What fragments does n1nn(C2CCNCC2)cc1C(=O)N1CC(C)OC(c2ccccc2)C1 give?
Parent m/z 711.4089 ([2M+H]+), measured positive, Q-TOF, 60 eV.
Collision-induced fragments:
'82.0656' '0.17' / '84.0810' '1.00' / '122.0614' '0.09' / '128.0487' '0.08' / '144.0815' '0.08' / '151.0865' '0.12' / '153.0777' '0.12' / '178.1230' '0.69' / '178.1286' '0.18' / '190.1272' '0.08' / '202.1220' '0.22' / '230.1199' '0.20' / '236.1521' '0.13' / '255.1232' '0.11' / '273.1339' '0.70' / '356.2066' '0.29'
CCS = 282.6
